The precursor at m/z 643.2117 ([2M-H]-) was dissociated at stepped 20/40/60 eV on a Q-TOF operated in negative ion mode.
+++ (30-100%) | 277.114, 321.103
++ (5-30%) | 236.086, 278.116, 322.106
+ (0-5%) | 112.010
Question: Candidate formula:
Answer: C14H18N4O3S
Question: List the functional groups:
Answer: carboxylic acid; amide; pyrazole; thiazole
Question: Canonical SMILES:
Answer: CCn1cc(C(=O)NCc2nc(C(=O)O)cs2)c(C(C)C)n1
